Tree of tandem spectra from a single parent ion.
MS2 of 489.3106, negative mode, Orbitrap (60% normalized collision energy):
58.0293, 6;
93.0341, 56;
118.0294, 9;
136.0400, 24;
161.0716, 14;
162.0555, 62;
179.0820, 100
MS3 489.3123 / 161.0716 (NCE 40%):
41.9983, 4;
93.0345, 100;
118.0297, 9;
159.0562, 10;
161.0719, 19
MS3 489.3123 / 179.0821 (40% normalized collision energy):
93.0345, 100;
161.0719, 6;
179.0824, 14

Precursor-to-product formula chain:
C31H41N2O3-, minus C22H32O2 gives C9H9N2O-
C31H41N2O3-, minus C22H30O gives C9H11N2O2-
Adduct: [M-H]-
Formula: C31H42N2O3
Class: Benzene and substituted derivatives / Benzoic acids and derivatives
Name: Edasalonexent
Smiles: CCC=CCC=CCC=CCC=CCC=CCC=CCCC(=O)NCCNC(=O)c1ccccc1O
